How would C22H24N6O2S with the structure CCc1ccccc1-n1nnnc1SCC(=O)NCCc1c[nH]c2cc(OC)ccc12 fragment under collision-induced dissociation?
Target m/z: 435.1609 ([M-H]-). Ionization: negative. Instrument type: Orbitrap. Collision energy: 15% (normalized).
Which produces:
peak_mz;Rel. Int.
435.1585;5
392.1424;2
262.0746;3
261.0685;32
231.1122;8
227.0804;2
219.0581;52
205.0539;13
145.0760;100
42.0092;28
